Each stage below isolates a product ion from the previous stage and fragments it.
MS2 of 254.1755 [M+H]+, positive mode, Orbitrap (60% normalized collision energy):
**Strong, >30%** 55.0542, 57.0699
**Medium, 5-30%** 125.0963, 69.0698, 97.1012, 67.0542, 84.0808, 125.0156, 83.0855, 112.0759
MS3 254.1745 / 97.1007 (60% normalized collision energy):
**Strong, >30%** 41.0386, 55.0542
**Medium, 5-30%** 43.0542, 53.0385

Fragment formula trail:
C14H24NO3+, minus C7H11NO3 gives C7H13+
1. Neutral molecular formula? C14H23NO3
2. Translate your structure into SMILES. CC1(C)C(C(=O)N2CCC(C(=O)O)CC2)C1(C)C
